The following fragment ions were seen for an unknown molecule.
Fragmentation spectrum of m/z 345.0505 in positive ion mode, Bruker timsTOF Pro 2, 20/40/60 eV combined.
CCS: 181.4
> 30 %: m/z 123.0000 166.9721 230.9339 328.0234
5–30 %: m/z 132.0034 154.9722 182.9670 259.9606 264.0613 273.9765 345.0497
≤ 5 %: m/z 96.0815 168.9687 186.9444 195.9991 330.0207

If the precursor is [M+H]+, then M = 345.0505 - 1.0073 = 344.0432 Da.
Even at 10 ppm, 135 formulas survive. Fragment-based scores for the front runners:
C9H14F2N4O4S2 +2.2 ppm, 96%
C12H11ClF2N6S +2.8 ppm, 81%
C14H17ClN2O2S2 +3.6 ppm, 98%
Going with C14H17ClN2O2S2 here - most fragments fit it, +3.6 ppm off, RDBE 7.
Given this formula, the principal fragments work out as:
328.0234 C14H15ClNO2S2+, loss of ammonia (H3N)
273.9765 C10H9ClNO2S2+, loss of C4H9N
259.9606 C9H7ClNO2S2+, loss of C5H11N
230.9339 C8H4ClO2S2+, loss of C6H14N2
186.9444 C7H4ClS2+, loss of C7H14N2O2
166.9721 C8H4ClS+, loss of C6H14N2O2S
132.0034 C8H4S+, loss of C6H14ClN2O2S
96.0815 C6H10N+, loss of C8H8ClNO2S2
Which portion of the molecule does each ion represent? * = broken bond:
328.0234 *C1CCN(S(=O)(=O)c2cc3cc(Cl)ccc3s2)C(C)C1
259.9606 *CN(*)S(=O)(=O)c1cc2cc(Cl)ccc2s1
230.9339 *S(=O)(=O)c1cc2cc(Cl)ccc2s1
166.9721 *c1cc2cc(Cl)ccc2s1
What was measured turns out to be CC1CC(N)CCN1S(=O)(=O)c1cc2cc(Cl)ccc2s1, i.e. C14H17ClN2O2S2.
